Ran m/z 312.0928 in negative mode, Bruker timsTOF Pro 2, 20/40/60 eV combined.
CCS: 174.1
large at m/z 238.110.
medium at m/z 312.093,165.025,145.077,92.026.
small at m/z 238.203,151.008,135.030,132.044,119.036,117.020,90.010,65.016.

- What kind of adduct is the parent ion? [M-H]-
- Report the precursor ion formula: C15H14N5OS-
- Any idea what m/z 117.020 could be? C5HN4-
- Molecular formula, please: C15H15N5OS
- What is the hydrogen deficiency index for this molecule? 11
- List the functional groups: amide; aniline nitrogen; nitrile; thioether; benzene ring; pyrimidine
- Give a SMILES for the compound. Cc1ccc(NC(=O)CSc2ncc(C#N)c(N)n2)cc1C
